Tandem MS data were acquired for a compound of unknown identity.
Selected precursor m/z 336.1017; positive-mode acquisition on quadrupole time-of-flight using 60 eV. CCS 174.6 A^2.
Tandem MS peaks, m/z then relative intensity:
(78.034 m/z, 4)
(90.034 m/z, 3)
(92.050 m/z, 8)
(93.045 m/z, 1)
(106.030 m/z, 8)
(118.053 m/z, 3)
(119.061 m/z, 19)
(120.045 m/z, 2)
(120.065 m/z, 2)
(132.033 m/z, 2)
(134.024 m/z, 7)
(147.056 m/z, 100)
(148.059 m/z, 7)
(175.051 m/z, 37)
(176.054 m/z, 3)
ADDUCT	[M+H]+
NEUTRAL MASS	335.0940
FORMULA	C15H17N3O4S
GROUPS	amide; pyrrolidine; furan; pyrazole
SMILES	Cn1cc(C(=O)N2CC3CS(=O)(=O)CC3C2)c(-c2ccoc2)n1
